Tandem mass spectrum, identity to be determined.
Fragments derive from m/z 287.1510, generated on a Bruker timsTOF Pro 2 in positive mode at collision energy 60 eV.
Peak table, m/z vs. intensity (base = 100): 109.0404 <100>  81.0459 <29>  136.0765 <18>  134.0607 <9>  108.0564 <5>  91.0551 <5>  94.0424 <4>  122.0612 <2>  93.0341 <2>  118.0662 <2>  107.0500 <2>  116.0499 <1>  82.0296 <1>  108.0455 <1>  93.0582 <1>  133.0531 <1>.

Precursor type [M+H]+; M(neutral) = 287.1510 - 1.0073 = 286.1437 Da.
Taking C15H18N4O2 from the 22 candidates at 10 ppm (+2.6 ppm error, RDBE 9).
Breaking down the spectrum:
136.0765 C8H10NO+, loss of C7H9N3O
134.0607 C8H8NO+, loss of C7H11N3O
109.0404 C5H5N2O+, loss of C10H14N2O
108.0564 C5H6N3+, loss of C10H13NO2
81.0459 C4H5N2+, loss of C11H14N2O2
With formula C15H18N4O2, the structure that explains the spectrum is Cc1nc(C(=O)N2CCN(c3cccc(O)c3)CC2)c[nH]1.
